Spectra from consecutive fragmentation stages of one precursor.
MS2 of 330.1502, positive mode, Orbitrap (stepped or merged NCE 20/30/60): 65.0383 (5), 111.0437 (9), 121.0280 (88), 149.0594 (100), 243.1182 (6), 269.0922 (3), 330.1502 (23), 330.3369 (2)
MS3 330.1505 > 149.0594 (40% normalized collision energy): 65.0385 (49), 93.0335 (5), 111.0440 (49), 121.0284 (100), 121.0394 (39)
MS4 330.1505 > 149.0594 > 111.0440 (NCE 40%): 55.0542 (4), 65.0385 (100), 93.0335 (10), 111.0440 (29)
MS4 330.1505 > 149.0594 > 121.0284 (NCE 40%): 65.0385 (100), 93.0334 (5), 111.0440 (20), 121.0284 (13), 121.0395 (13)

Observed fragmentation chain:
C19H21FNO3+ -(C10H12FNO)-> C9H9O2+ -(C3H2)-> C6H7O2+
C19H21FNO3+ -(C10H12FNO)-> C9H9O2+ -(C2H4)-> C7H5O2+
ADDUCT	[M+H]+
FORMULA	C19H20FNO3
SMILES	CCOc1ccc(C(=O)N2CCOC(c3cccc(F)c3)C2)cc1
